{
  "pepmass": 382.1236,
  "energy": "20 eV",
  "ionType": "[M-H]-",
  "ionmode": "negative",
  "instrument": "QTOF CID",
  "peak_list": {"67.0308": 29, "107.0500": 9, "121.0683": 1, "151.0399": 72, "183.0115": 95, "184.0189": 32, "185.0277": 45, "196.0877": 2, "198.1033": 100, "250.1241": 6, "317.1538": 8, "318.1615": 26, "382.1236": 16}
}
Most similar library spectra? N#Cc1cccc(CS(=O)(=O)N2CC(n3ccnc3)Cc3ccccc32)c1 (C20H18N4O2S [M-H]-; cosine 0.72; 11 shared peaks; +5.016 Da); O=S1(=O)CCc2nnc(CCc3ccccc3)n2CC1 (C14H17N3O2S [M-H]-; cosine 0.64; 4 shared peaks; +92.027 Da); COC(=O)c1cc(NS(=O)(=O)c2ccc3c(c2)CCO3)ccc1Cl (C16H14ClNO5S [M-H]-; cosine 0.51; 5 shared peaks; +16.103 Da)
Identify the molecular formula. C20H21N3O3S
Can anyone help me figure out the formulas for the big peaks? 198.1033 C12H12N3-, 185.0277 C8H9O3S-, 184.0189 C6H6N3O2S-, 183.0115 C8H7O3S-, 67.0308 C3H3N2-
Give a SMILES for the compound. COc1cccc(CS(=O)(=O)N2CC(n3ccnc3)Cc3ccccc32)c1
